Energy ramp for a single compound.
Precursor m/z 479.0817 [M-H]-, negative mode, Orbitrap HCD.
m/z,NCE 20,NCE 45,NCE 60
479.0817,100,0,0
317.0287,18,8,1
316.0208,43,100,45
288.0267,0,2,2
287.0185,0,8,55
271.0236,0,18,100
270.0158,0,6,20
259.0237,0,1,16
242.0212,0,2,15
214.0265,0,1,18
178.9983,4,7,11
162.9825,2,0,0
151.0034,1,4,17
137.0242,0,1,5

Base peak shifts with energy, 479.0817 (C21H19O13-) first, then 271.0236 (C14H7O6-) at the top of the ramp.
1. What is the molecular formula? C21H20O13
2. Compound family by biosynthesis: Shikimates and Phenylpropanoids; Flavonoids
3. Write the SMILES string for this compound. O=c1c(OC2OC(CO)C(O)C(O)C2O)c(-c2cc(O)c(O)c(O)c2)oc2cc(O)cc(O)c12
4. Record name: myricetin-3-O-hexoside
5. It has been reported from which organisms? Betula pubescens, Betula pendula, Vitis vinifera and others
